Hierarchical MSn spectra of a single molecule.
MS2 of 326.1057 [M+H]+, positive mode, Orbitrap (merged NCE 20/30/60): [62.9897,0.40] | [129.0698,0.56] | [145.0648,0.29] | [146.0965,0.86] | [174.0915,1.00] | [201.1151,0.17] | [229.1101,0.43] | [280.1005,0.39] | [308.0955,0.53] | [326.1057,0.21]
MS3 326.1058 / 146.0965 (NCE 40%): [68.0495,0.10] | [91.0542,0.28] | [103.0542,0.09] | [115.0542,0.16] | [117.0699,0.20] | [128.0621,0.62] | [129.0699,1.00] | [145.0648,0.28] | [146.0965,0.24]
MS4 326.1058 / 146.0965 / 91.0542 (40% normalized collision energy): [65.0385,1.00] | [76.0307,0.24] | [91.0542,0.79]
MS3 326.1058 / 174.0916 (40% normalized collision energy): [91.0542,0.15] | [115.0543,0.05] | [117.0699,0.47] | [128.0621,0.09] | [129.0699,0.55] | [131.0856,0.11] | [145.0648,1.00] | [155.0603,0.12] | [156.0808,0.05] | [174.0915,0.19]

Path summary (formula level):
C15H20NO5S+, minus C5H8O5S gives C10H12N+, minus C3H5N gives C7H7+
C15H20NO5S+, minus C4H8O4S gives C11H12NO+
1. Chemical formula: C15H19NO5S
2. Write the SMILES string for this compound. CC(C(=O)N1CC(C(=O)O)C(c2ccccc2)C1)S(C)(=O)=O
